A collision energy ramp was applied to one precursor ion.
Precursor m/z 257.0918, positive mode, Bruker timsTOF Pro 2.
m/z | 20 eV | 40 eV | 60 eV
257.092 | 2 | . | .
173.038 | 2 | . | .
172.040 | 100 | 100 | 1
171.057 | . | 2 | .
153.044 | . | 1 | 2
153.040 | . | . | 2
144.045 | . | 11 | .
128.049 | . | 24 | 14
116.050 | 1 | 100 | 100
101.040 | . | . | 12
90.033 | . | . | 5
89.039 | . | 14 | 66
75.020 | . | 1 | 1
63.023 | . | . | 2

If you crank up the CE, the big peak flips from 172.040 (C10H6NO2+) to 116.050 (C8H6N+).
1. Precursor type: [M+H-NH3]+
2. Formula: C14H15N3O3
3. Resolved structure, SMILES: NC(=O)CCCNC(=O)c1cc2ccccc2[nH]c1=O
